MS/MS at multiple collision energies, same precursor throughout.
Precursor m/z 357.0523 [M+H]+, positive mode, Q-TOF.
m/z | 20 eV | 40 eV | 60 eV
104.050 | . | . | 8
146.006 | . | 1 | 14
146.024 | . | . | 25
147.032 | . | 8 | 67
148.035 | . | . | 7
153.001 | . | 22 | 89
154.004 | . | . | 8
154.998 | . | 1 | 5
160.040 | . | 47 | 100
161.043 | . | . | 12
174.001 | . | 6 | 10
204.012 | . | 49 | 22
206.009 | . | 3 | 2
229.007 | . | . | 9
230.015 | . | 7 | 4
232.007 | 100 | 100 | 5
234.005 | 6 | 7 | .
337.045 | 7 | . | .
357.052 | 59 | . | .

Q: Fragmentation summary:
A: 232.007 C11H6NO3S+
Q: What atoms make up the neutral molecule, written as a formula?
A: C15H11F3N2O3S
Q: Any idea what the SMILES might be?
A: C1(NC(=O)c2csc(-c3ccc4c(c3)OCO4)n2)CC1C(F)(F)F
